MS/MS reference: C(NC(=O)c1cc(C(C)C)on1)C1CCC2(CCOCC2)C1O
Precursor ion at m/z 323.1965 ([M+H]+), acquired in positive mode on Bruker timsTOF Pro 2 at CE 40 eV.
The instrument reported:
138.0555 [100]
107.0863 [64]
105.0706 [48]
91.0554 [33]
133.1018 [32]
79.0552 [24]
93.0708 [13]
151.1125 [12]
155.0821 [12]
81.0711 [9]
121.1020 [7]
167.0821 [6]
109.1021 [6]
77.0397 [5]
131.0859 [4]
156.0666 [4]
95.0864 [3]
123.1176 [3]
117.0706 [3]
103.0550 [2]
